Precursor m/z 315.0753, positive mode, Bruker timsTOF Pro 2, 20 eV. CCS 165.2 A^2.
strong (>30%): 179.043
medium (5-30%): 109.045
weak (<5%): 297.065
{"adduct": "[M+H]+", "candidate_formulas": "C14H10F4N2O2 (+0.6 ppm), C19H10N2O3 (-3.6 ppm), C15H6N8O (+5.0 ppm); 74 CHNOPSFCl formulas within 10 ppm", "formula": "C14H10F4N2O2", "diagnostic_ions": "109.045 = fluorobenzyl", "groups": "amide, benzene ring, pyridine, trifluoromethyl, aryl fluoride", "smiles": "O=C(Cc1ccc(F)cc1)Nc1cc(C(F)(F)F)c[nH]c1=O"}
